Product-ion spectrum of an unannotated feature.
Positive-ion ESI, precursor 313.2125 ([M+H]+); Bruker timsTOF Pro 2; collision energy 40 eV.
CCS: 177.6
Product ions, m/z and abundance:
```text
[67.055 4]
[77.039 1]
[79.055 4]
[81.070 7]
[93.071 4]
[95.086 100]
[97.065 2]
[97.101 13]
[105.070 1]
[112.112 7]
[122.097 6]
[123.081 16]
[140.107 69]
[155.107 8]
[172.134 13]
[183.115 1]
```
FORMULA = C16H28N2O4
SMILES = COC(=O)C1CCCCCC1NC(=O)NC1CCC(O)CC1
